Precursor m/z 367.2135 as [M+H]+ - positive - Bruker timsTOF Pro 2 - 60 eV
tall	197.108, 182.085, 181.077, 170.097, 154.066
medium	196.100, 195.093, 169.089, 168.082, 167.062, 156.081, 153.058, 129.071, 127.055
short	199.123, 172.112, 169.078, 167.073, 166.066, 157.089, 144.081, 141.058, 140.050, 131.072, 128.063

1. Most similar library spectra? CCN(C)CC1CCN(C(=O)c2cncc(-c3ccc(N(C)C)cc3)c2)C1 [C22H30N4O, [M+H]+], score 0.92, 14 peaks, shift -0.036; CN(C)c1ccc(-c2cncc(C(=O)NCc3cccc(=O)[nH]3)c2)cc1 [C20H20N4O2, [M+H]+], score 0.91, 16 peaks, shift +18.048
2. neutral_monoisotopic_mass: 366.2056
3. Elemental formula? C21H26N4O2
4. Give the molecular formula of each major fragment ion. 197.108 C13H13N2+; 196.100 C13H12N2+; 195.093 C13H11N2+; 182.085 C12H10N2+; 181.077 C12H9N2+; 156.081 C11H10N+; 154.066 C11H8N+; 153.058 C11H7N+
5. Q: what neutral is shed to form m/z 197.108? C8H14N2O2
6. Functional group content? amide; aniline nitrogen; benzene ring; pyridine; piperidine
7. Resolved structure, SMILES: c1cc(-c2cncc(C(=O)N3CCCC(CC(N)=O)C3)c2)ccc1N(C)C
